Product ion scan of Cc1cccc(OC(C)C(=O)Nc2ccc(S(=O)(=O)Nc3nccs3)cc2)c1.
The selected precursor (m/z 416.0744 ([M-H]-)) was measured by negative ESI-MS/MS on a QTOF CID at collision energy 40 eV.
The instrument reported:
# Dominant, over 30%
107.0499 [C7H7O-] 161.0607 [C10H9O2-] 182.0973 318.0819 [C16H16NO4S-]
# Intermediate, 5 to 30%
92.0506 [C6H6N-] 93.0346 [C6H5O-] 97.9946 [C3H2N2S-] 106.0418 146.0611 [C9H8NO-] 155.0043 [C6H5NO2S-] 254.1182 [C16H16NO2-]
# Minor, up to 5%
119.0501 [C8H7O-] 210.0235 [C9H8NO3S-] 266.0179 308.0182 [C12H10N3O3S2-]
CCS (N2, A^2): 203.9
